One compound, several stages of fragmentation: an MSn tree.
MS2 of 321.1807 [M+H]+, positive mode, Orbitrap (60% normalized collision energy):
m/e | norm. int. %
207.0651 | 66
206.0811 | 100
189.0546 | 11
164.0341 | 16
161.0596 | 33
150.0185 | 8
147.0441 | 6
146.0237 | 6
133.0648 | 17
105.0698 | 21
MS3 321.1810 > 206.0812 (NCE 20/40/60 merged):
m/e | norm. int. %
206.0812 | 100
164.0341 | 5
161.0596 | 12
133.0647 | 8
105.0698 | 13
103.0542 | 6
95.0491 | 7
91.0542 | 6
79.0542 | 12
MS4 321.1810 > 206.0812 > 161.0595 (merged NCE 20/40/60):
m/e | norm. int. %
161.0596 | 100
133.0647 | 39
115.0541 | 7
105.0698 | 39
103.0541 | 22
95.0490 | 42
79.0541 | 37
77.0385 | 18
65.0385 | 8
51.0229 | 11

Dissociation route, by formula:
C17H25N2O4+ -(C6H13NO)-> C11H12NO3+ -(CH3NO)-> C10H9O2+
FORMULA	C17H24N2O4
SMILES	CC1CCOCCN1C(=O)c1coc2c1C(=O)NCC(C)(C)C2
NAME	7,7-dimethyl-3-(5-methyl-1,4-oxazepane-4-carbonyl)-4H,5H,6H,7H,8H-furo[3,2-c]azepin-4-one
